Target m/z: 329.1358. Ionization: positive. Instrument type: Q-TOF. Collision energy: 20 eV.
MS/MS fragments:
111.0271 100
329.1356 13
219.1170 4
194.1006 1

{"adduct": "[M+H]+", "formula": "C15H24N2O2S2", "smiles": "Cc1ccc(CN2CCC(N3CCS(=O)(=O)CC3)CC2)s1"}
